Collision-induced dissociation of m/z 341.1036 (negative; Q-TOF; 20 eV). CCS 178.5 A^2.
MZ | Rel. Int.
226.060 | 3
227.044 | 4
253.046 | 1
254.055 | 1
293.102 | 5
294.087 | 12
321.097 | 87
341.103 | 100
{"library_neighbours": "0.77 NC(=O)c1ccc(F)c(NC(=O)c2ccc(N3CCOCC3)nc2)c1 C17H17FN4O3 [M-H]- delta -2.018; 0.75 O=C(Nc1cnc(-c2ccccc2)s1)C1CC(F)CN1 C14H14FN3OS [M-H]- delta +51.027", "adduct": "[M-H]-", "candidate_formulas": "C15H14F4N4O (+1.5 ppm), C11H16FN8O2P (-2.7 ppm), C11H21Cl2FN6O (-8.5 ppm); 83 CHNOPSFCl formulas within 10 ppm", "formula": "C15H14F4N4O", "fragments": "321.097 C15H12F3N4O-, 294.087 C14H11F3N3O-, 293.102 C14H12F3N4-, 226.060 C10H7F3N3-", "smiles": "O=C(Nc1cnn(-c2ccc(C(F)(F)F)cc2)c1)C1CC(F)CN1"}
